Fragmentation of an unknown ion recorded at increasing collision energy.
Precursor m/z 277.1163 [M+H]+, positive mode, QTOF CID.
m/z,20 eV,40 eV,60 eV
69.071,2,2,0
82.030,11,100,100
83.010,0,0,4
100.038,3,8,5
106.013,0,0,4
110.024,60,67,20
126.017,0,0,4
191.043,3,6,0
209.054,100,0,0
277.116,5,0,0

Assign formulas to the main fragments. 209.054 C7H8F3N2O2+, 110.024 C5H4NO2+. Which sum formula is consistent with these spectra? C12H15F3N2O2. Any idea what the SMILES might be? CC(C1CC1)N(CC(F)(F)F)C(=O)Cc1ccon1.
